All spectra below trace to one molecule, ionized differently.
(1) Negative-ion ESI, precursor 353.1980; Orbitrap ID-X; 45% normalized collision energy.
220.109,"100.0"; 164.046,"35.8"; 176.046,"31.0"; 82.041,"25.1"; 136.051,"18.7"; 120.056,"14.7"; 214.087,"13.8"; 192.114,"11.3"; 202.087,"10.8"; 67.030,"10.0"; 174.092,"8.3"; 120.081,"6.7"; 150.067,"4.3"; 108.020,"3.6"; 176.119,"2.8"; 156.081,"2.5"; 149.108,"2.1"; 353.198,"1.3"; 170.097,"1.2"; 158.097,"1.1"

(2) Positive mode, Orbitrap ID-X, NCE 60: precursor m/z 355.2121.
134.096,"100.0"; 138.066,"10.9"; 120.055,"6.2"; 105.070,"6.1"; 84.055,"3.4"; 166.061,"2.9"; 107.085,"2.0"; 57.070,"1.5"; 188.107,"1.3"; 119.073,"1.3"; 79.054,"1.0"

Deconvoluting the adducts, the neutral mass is 354.2053 from 353.1980 as [M-H]-; 354.2048 from 355.2121 as [M+H]+.
Q: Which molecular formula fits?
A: C20H26N4O2
Q: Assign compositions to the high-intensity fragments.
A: from the [M+H]+ precursor, 138.066 C6H8N3O+; 134.096 C9H12N+; 120.055 C6H6N3+; 105.070 C8H9+; 84.055 C3H6N3+
Q: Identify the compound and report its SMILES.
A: Cc1cccc(N2CC(C(=O)Nc3ccnn3C(C)(C)C)CC2=O)c1C
